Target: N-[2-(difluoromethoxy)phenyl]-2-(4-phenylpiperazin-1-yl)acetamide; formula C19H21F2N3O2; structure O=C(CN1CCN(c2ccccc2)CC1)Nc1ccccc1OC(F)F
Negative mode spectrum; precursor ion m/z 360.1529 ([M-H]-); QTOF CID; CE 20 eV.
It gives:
(118.030, 82);(220.113, 6);(310.150, 3);(310.155, 25);(360.154, 100)
